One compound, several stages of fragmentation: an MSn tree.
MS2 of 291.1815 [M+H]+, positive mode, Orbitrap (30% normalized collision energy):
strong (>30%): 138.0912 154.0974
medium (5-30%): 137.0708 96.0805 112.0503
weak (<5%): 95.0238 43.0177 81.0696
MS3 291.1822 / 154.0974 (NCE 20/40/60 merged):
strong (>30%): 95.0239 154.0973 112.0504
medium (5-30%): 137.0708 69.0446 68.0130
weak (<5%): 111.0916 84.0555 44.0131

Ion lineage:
C15H23N4O2+, minus C8H11NO gives C7H12N3O+
1. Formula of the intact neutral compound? C15H22N4O2
2. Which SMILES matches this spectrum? Cc1noc(C)c1C(C)(C)NC(=O)c1cnn(C(C)C)c1
